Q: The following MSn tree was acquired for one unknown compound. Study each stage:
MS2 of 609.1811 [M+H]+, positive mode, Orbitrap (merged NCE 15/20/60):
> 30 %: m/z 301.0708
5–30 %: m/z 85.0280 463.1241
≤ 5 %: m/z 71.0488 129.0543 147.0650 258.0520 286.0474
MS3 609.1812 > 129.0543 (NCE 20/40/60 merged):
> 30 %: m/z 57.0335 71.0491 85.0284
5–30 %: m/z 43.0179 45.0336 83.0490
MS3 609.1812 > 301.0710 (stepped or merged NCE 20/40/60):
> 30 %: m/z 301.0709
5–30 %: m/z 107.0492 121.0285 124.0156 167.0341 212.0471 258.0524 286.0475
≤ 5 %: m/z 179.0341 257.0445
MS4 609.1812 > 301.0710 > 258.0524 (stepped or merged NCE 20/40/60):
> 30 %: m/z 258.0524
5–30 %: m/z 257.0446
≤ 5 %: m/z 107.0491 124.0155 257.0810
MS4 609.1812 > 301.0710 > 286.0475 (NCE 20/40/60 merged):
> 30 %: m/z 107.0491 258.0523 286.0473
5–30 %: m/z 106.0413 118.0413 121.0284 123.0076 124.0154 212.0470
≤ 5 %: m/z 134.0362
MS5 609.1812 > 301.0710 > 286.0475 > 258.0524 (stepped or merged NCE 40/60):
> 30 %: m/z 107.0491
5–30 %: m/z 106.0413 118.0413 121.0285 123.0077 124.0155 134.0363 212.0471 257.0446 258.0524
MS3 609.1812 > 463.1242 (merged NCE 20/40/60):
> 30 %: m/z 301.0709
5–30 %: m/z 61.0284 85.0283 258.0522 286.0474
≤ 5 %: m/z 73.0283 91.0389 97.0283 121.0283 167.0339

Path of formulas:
C28H33O15+ -(C22H24O12)-> C6H9O3+
C28H33O15+ -(C12H20O9)-> C16H13O6+ -(C2H3O)-> C14H10O5+
C28H33O15+ -(C12H20O9)-> C16H13O6+ -(CH3)-> C15H10O6+ -(CO)-> C14H10O5+
C28H33O15+ -(C6H10O4)-> C22H23O11+
FORMULA: C28H32O15
NP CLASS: Shikimates and Phenylpropanoids / Flavonoids / Flavonols
SMILES: COc1ccc(-c2oc3cc(OC4OC(C)C(O)C(O)C4O)cc(O)c3c(=O)c2OC2OC(CO)C(O)C(O)C2O)cc1
REPORTED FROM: Asplenium bulbiferum
